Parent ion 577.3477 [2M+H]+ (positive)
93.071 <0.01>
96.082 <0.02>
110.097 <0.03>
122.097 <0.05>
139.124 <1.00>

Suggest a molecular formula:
C14H20N6O
Translate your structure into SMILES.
n12ccn(C)c(=O)c1nnc2CN1CC(N)C2(CCC2)C1
Which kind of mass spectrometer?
Bruker timsTOF Pro 2
Energy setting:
60 eV
CCS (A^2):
227.5
